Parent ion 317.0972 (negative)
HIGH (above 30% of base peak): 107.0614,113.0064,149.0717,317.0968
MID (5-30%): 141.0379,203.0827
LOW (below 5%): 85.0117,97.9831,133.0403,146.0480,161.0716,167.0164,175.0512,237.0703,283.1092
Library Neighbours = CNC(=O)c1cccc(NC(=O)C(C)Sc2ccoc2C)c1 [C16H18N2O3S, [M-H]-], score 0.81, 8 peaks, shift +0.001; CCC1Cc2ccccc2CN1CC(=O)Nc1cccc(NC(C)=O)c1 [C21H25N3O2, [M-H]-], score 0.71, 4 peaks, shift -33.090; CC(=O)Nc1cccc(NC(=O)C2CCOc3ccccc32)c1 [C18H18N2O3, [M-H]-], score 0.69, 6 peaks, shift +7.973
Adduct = [M-H]-
Formula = C16H18N2O3S
Name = N-(3-acetamidophenyl)-2-[(2-methylfuran-3-yl)sulfanyl]propanamide
Smiles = CC(=O)Nc1cccc(NC(=O)C(C)Sc2ccoc2C)c1
Instrument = Bruker timsTOF Pro 2
Collision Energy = 20/40/60 eV combined
Ccs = 177.1
